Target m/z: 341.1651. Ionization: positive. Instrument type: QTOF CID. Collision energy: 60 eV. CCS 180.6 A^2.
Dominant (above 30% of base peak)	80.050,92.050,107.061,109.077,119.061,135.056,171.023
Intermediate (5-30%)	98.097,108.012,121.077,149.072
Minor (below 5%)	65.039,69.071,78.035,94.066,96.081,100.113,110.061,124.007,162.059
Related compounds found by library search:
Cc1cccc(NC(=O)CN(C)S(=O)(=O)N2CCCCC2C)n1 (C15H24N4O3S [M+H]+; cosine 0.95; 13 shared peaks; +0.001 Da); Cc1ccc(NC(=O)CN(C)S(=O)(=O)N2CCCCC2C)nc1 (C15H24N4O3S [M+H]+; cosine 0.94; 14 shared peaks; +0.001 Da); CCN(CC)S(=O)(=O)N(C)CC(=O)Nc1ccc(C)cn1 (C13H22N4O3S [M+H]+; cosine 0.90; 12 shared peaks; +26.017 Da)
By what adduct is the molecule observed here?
[M+H]+
What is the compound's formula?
C15H24N4O3S
Fragment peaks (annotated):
135.056 C7H7N2O+; 121.077 C7H9N2+; 119.061 C7H7N2+; 109.077 C6H9N2+; 108.012 C2H6NO2S+; 107.061 C6H7N2+; 92.050 C6H6N+; 80.050 C5H6N+
Structural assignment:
Cc1cccc(NC(=O)CN(C)S(=O)(=O)N2CCCC(C)C2)n1
